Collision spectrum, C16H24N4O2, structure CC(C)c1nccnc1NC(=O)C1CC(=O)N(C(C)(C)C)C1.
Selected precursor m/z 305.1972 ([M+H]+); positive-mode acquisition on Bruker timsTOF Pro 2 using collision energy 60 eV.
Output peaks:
Peak m/z,INTENSITY
138.1030,100
121.0763,81
93.0449,59
123.0795,30
150.1028,14
84.0444,13
192.1131,11
174.1030,11
106.0525,11
178.0967,9
79.0290,8
119.0610,6
109.0764,5
135.0787,5
66.0336,4
163.0747,4
134.0720,4
94.0651,3
120.0571,3
204.1136,3
Collision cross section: 171.4
